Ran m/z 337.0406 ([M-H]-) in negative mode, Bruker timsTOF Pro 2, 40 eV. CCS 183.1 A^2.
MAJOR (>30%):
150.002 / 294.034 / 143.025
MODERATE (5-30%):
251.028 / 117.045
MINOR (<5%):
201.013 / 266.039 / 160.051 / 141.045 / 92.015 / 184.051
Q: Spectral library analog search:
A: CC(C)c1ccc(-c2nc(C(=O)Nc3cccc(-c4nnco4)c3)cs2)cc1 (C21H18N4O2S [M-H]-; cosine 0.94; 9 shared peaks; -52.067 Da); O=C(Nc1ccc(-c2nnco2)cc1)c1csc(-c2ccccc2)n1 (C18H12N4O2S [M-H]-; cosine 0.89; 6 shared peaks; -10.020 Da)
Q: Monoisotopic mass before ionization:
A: 338.0474
Q: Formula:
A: C16H10N4O3S
Q: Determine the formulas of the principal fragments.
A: 251.028 C14H7N2OS-; 201.013 C10H5N2OS-; 160.051 C8H6N3O-; 150.002 C7H4NOS-; 117.045 C7H5N2-
Q: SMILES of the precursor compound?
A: O=C(Nc1cccc(-c2nnco2)c1)c1csc(-c2ccoc2)n1
Q: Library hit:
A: 2-(furan-3-yl)-N-[3-(1,3,4-oxadiazol-2-yl)phenyl]-1,3-thiazole-4-carboxamide
